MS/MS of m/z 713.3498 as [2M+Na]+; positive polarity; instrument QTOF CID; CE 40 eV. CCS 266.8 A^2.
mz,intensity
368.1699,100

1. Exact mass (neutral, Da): 345.1801
2. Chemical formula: C17H23N5O3
3. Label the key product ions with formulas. 368.1699 C17H23N5NaO3+
